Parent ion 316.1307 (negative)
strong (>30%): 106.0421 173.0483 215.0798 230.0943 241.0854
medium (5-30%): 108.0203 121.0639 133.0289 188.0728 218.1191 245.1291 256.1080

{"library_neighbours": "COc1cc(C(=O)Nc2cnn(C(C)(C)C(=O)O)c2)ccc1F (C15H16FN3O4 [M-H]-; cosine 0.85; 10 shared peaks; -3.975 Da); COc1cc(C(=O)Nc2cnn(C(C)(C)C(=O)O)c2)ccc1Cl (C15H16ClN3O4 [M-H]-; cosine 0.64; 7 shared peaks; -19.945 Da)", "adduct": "[M-H]-", "neutral_mass": "317.1376", "formula": "C16H19N3O4", "name": "2-[4-(3-methoxy-4-methylbenzamido)-1H-pyrazol-1-yl]-2-methylpropanoic acid", "smiles": "COc1cc(C(=O)Nc2cnn(C(C)(C)C(=O)O)c2)ccc1C", "instrument": "Bruker timsTOF Pro 2", "collision_energy": "40 eV", "ccs": "175.3"}
